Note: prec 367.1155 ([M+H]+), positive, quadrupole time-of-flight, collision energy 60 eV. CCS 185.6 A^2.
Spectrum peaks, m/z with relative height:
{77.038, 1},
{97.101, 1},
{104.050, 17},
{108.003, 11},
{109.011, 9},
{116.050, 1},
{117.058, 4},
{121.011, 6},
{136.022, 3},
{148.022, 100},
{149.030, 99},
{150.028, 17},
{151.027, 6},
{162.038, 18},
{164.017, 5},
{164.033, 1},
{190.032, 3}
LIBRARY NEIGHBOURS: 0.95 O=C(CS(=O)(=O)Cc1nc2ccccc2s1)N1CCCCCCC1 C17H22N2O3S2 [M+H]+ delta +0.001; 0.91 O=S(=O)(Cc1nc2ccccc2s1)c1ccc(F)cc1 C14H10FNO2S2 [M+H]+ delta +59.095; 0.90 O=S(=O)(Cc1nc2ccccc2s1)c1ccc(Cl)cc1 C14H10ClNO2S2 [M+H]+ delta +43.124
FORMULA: C17H22N2O3S2
FRAGMENTS: 149.030 C8H7NS+, 148.022 C8H6NS+, 104.050 C7H6N+
SMILES: CC1CCCCC1NC(=O)CS(=O)(=O)Cc1nc2ccccc2s1
